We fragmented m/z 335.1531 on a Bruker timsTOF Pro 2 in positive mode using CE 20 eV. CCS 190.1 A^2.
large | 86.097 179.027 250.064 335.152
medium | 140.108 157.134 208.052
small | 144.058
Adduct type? [M+H]+
Ion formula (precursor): C18H24ClN2O2+
What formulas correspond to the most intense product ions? 250.064 C13H13ClNO2+, 179.027 C10H8ClO+, 157.134 C8H17N2O+, 140.108 C8H14NO+, 86.097 C5H12N+
Calculated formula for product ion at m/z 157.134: C8H17N2O+
Neutral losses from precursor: C5H11N (piperidine) to 250.064
Molecular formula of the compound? C18H23ClN2O2
Groups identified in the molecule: amide, benzene ring, piperidine, aryl chloride
Molecular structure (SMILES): O=C(CCNC(=O)C1CC1c1cccc(Cl)c1)N1CCCCC1
